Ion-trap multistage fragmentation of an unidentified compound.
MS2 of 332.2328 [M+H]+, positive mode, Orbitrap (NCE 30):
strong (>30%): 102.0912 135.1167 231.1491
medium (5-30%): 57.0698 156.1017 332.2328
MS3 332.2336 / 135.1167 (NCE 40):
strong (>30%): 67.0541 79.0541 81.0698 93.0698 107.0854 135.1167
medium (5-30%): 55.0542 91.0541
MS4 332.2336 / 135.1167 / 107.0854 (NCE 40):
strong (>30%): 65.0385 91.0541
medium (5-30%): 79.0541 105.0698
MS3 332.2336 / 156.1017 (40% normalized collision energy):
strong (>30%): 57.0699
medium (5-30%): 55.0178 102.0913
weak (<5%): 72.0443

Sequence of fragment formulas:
C19H30N3O2+, minus C9H15N3O2 gives C10H15+, minus C2H4 gives C8H11+
Q: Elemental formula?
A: C19H29N3O2
Q: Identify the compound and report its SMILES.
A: CC(C)(C)C(=O)NCCc1nc(C23CC4CC(CC(C4)C2)C3)no1
